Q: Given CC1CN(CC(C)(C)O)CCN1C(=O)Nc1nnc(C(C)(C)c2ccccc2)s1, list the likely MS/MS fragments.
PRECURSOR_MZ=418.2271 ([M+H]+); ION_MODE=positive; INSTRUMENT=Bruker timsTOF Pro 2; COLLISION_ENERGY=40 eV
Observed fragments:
{"mz_values": [91.0550,112.1128,119.0864,127.9923,140.1317,155.1554,173.1659,246.0704], "intensity_values": [2,4,13,8,6,45,52,100]}
Ion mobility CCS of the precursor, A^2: 214.6
